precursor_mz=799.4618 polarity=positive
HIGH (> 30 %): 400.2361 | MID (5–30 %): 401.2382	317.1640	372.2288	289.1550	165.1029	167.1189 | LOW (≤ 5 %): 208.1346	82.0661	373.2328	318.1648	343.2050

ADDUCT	[2M+H]+
FORMULA	C21H29N5O3
SMILES	COc1cc(OC)cc(C2CCN(C(=O)c3nnn(C4CCNCC4)c3C)C2)c1
INSTRUMENT	Bruker timsTOF Pro 2
COLLISION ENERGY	40 eV
CCS	285.0
